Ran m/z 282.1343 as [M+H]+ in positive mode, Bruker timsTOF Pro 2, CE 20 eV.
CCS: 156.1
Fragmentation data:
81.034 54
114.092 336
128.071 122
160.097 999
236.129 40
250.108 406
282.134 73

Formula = C14H19NO5
Groups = carboxylic acid, amide, methoxy, pyrrolidine, furan
Smiles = C(OC)C1(C(=O)O)CCCN1C(=O)CCc1ccco1
